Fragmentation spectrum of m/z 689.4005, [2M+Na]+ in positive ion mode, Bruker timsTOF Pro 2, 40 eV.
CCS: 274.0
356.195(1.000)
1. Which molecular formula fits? C18H27N3O3
